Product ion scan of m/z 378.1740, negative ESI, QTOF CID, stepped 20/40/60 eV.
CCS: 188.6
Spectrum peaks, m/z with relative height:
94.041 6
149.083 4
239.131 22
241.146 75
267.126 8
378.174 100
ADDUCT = [M-H]-
FORMULA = C21H22FN5O
SMILES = Fc1ccc(NC(=O)C(c2ccccc2)N2CCC(c3nnc[nH]3)CC2)cc1
NAME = N-(4-fluorophenyl)-2-phenyl-2-[4-(4H-1,2,4-triazol-3-yl)piperidin-1-yl]acetamide
